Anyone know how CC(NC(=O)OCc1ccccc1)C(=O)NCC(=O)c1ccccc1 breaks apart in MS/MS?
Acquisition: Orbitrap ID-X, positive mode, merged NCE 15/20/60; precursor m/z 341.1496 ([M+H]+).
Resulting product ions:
91.054  100 (C7H7+) | 134.096  26 (C9H12N+) | 136.076  3 (C8H10NO+) | 226.123  17 | 297.160  17 (C18H21N2O2+)
